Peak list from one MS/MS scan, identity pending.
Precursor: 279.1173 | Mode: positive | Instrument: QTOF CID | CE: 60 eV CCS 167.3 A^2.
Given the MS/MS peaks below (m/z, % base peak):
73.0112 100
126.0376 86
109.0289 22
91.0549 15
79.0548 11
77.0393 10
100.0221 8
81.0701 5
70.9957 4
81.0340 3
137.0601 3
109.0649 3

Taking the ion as [M+H]+, the neutral mass is 279.1173 - 1.0073 = 278.1100 Da.
Got 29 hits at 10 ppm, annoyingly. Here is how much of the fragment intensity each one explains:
C11H19FN2O3S -0.1 ppm, 100%
C14H18N2O2S +4.0 ppm, 100%
C9H19ClN6S +7.1 ppm, 99%
Coverage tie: C14H18N2O2S and C11H19FN2O3S. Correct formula C14H18N2O2S, mass error +4.0 ppm, RDBE 7.
Here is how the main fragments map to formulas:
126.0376 C6H8NS+, loss of C8H11NO2
100.0221 C4H6NS+, loss of C10H13NO2
91.0549 C7H7+, loss of C7H12N2O2S
79.0548 C6H7+, loss of C8H12N2O2S
77.0393 C6H5+, loss of C8H14N2O2S
Which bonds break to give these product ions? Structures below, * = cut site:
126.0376 *C(C)c1ncc(C)s1
100.0221 *c1ncc(C)s1
Confirmed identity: N-[1-(5-methyl-1,3-thiazol-2-yl)ethyl]-3-(propan-2-yl)furan-2-carboxamide, C14H18N2O2S, Cc1cnc(C(C)NC(=O)c2occc2C(C)C)s1
